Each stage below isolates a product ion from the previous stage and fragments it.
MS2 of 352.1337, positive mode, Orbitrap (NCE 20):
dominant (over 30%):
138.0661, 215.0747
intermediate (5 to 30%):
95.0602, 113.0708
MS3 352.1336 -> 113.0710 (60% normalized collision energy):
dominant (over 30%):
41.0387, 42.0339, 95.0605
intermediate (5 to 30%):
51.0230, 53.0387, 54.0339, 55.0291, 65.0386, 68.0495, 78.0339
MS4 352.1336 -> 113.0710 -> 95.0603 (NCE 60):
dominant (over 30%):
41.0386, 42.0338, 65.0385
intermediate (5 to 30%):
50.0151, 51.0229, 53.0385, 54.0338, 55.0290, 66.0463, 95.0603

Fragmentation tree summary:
C16H20ClFN5O+ -(C11H11ClFN3)-> C5H9N2O+ -(H2O)-> C5H7N2+
1. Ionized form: [M+H]+
2. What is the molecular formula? C16H19ClFN5O
3. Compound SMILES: Cc1cc(CNC(=O)N2CCN(c3ccc(F)cc3Cl)CC2)n[nH]1
